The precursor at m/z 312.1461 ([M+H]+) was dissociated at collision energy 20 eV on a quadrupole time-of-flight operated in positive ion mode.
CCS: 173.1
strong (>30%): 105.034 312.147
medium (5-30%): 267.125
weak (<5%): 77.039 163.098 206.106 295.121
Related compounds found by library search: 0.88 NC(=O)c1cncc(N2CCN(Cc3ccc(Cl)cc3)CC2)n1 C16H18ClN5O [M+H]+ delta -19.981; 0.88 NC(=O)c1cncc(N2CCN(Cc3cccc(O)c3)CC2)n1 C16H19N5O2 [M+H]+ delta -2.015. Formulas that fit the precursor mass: C8H19ClFN9O (+1.0 ppm), C16H17N5O2 (+1.9 ppm), C12H22FNO7 (+2.5 ppm), C13H21N5O2S (-8.9 ppm), C14H27Cl2NO2 (-9.8 ppm); 29 CHNOPSFCl formulas within 10 ppm. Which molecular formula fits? C16H17N5O2. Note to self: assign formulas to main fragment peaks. 267.125 C15H15N4O+; 105.034 C7H5O+; 77.039 C6H5+. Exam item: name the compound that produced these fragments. 6-(4-benzoylpiperazin-1-yl)pyrazine-2-carboxamide. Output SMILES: NC(=O)c1cncc(N2CCN(C(=O)c3ccccc3)CC2)n1.
